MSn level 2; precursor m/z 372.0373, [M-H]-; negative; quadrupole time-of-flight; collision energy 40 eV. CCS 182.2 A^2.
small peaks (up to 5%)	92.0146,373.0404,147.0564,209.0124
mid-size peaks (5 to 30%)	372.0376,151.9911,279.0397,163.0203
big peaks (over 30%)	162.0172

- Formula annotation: C15H11ClF3N3O3
- Output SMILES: [nH]1c(C(F)(F)F)ccc(C(=O)Nc2ccc(Cl)c(C(=O)NC)c2)c1=O
